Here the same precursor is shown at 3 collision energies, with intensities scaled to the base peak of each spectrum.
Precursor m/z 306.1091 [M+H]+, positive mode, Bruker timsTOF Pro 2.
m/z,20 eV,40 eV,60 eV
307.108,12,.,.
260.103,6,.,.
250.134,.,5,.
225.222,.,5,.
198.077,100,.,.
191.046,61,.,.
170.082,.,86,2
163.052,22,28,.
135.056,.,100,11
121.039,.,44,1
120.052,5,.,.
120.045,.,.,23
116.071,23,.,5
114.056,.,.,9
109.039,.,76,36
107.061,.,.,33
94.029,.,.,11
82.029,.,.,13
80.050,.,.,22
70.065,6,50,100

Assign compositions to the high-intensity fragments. 191.046 C9H7N2O3+; 170.082 C8H12NO3+; 163.052 C8H7N2O2+; 135.056 C7H7N2O+; 121.039 C6H5N2O+; 120.045 C7H6NO+; 116.071 C5H10NO2+; 109.039 C5H5N2O+
Formula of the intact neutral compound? C14H15N3O5
What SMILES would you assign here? O=C(O)C1CCCN1C(=O)CCc1nc(-c2ccoc2)no1
Q: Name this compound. (2R)-1-{3-[3-(furan-3-yl)-1,2,4-oxadiazol-5-yl]propanoyl}pyrrolidine-2-carboxylic acid
